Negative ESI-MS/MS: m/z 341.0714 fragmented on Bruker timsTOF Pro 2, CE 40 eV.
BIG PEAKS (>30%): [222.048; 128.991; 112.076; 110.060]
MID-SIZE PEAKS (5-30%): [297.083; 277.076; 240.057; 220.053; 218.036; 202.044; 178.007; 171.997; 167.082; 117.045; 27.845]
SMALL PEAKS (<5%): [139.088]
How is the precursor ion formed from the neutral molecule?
[M-H]-
Determine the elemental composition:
C15H16ClFN2O4
Structure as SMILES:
CNC(=O)C1CCC(C(=O)O)N(C(=O)c2cc(F)cc(Cl)c2)C1
